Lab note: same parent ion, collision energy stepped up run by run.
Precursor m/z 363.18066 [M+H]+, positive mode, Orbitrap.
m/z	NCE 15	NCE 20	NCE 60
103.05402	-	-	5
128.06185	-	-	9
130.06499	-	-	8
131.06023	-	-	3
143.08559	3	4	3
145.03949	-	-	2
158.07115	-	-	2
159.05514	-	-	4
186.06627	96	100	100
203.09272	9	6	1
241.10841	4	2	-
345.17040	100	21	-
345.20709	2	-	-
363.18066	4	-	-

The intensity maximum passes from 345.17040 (C21H21N4O+) at low energy to 186.06627 (C10H8N3O+) at high energy.
Main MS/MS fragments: 345.17040 C21H21N4O+, 186.06627 C10H8N3O+
Empirical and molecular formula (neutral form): C21H22N4O2
Resolved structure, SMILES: Cn1cc(C(=O)NCC2(C(O)c3ccccc3)CC2)c(-c2cccnc2)n1
